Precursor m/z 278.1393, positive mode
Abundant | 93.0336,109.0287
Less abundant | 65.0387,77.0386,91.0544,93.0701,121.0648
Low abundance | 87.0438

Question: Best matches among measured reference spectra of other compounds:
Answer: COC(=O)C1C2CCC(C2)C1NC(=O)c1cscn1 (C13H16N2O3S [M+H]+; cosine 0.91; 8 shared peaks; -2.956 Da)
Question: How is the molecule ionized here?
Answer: [M+H]+
Question: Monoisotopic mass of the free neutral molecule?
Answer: 277.1314
Question: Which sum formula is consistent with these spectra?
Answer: C15H19NO4
Question: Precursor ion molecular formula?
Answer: C15H20NO4+
Question: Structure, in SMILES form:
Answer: c1cc(C(=O)NC2C3CCC(C3)C2C(=O)OC)oc1C
Question: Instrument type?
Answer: Bruker timsTOF Pro 2
Question: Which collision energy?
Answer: 60 eV
Question: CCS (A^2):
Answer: 162.8
